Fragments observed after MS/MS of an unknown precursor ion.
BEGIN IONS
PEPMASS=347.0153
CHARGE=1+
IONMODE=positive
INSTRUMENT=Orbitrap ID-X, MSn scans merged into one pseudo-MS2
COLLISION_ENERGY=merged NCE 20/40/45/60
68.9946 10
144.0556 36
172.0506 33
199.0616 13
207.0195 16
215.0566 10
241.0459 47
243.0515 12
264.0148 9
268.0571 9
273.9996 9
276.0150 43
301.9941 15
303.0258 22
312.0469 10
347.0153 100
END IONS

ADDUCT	[M+H]+
NEUTRAL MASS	346.0081
PRECURSOR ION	C12H7ClF3N4O3+
FRAGMENTS	303.0258 C11H7ClF3N4O+, 243.0515 C11H7N4O3+, 199.0616 C10H7N4O+
NEUTRAL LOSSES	CO2 (carbon dioxide) to 303.0258
FORMULA	C12H6ClF3N4O3
RDBE	10
CLASS	Organoheterocyclic compounds / Benzimidazoles
GROUPS	carboxylic acid; benzene ring; imidazole; pyrazole; trifluoromethyl; aryl chloride
SMILES	O=C(O)c1cnn(-c2nc3cc(OC(F)(F)F)c(Cl)cc3[nH]2)c1
